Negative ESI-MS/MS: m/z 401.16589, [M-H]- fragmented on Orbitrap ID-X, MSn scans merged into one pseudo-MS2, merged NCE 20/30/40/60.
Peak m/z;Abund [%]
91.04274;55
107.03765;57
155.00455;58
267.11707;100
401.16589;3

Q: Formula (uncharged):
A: C20H26N4O3S
Q: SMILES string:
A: O=S(=O)(c1ccc(NC(=O)NCc2cccnc2)cc1)N1CC(C)CC(C)C1
